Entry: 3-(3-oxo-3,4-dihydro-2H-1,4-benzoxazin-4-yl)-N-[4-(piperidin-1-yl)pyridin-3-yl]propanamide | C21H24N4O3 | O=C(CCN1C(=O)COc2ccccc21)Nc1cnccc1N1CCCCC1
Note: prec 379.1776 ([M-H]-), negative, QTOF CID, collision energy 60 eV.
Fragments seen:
> 77.0404;2 = C6H5-
> 92.0503;3 = C6H6N-
> 93.0356;9 = C6H5O-
> 118.0301;31 = C7H4NO-
> 120.0455;100 = C7H6NO-
> 148.0405;55 = C8H6NO2-
Collision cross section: 190.1
